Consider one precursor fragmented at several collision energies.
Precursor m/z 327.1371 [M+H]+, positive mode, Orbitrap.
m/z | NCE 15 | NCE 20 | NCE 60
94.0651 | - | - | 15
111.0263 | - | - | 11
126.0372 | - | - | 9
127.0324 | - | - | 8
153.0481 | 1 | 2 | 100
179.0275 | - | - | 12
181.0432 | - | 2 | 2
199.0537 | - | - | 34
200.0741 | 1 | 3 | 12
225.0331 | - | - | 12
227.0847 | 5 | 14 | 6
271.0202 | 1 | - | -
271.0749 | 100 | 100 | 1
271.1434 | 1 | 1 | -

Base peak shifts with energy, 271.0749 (C11H15N2O4S+) first, then 153.0481 (C7H9N2S+) at the top of the ramp.
- Can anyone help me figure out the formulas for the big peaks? 271.0749 C11H15N2O4S+, 227.0847 C10H15N2O2S+, 225.0331 C9H9N2O3S+, 199.0537 C8H11N2O2S+, 179.0275 C8H7N2OS+, 153.0481 C7H9N2S+
- Identify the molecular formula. C15H22N2O4S
- Output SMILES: CCOC(=O)C1CCc2nc(NC(=O)OC(C)(C)C)sc2C1
